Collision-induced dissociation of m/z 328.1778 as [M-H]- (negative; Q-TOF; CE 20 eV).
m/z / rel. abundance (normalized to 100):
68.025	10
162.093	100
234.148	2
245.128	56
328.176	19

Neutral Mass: 329.1852
Precursor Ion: C17H22N5O2-
Formula: C17H23N5O2
Rdbe: 9
Groups: amide; alcohol; tertiary amine; benzene ring; pyrrolidine
Smiles: Cc1cccc(CNC(=O)CN2CCC(O)(Cn3ccnn3)C2)c1
